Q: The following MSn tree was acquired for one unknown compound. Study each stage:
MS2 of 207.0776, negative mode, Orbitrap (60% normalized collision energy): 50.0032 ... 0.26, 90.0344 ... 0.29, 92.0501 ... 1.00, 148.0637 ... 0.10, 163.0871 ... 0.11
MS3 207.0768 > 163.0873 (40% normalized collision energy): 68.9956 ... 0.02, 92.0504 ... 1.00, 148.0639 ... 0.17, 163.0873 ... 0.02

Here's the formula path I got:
C10H11N2O3- -(CO2)-> C9H11N2O-
- What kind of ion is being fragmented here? [M-H]-
- Which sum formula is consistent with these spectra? C10H12N2O3
- Canonical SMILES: c1(C(=O)O)ccc(C(=O)N(C)C)nc1C
